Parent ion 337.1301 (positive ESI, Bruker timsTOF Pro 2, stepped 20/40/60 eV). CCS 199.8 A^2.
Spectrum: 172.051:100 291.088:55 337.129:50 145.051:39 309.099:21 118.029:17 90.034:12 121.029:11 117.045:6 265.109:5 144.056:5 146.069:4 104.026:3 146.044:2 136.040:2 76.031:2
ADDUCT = [M+H]+
CANDIDATE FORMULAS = C11H22ClN6O2P (-0.6 ppm), C18H16N4O3 (+1.7 ppm), C13H16F4N4O2 (+5.6 ppm), C11H13FN10O2 (+6.3 ppm); 68 CHNOPSFCl formulas within 10 ppm
FORMULA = C18H16N4O3
FRAGMENTS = 309.099 C16H13N4O3+, 291.088 C16H11N4O2+, 172.051 C9H6N3O+, 118.029 C7H4NO+, 90.034 C6H4N+
NEUTRAL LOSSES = C2H4 (ethylene) to 309.099, C2H6O (ethanol) to 291.088
GROUPS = ester; amide; benzene ring
SMILES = CCOC(=O)c1ccc(NC(=O)c2ccc(-n3cncn3)cc2)cc1
